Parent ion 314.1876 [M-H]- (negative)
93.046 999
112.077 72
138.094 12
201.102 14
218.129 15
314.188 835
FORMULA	C18H25N3O2
FRAGMENTS	112.077 C6H10NO-; 93.046 C5H5N2-
RDBE	8
SMILES	O=C(Nc1cccnc1)C1CCC(NC(=O)C2CCCC2)CC1
INSTRUMENT	Bruker timsTOF Pro 2
COLLISION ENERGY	stepped 20/40/60 eV
CCS	180.7
